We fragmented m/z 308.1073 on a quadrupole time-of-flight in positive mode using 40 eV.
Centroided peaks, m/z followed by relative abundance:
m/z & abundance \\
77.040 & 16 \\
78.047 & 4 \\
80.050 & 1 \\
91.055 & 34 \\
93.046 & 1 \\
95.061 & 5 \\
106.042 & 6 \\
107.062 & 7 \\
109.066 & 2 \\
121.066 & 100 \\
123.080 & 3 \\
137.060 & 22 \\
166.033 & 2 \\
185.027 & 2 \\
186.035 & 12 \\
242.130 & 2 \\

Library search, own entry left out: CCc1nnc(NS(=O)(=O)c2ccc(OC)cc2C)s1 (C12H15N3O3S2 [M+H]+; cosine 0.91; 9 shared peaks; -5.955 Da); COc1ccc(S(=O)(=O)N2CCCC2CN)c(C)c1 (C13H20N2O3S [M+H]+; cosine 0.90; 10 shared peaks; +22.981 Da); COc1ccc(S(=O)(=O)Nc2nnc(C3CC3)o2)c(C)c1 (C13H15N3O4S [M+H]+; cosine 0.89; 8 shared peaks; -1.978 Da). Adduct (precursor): [M+H]+. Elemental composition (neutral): C14H17N3O3S. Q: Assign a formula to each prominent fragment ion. 121.066 C8H9O+; 107.062 C6H7N2+; 95.061 C5H7N2+; 91.055 C7H7+; 77.040 C6H5+. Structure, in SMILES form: COc1ccc(S(=O)(=O)NCc2nccc(C)n2)c(C)c1.
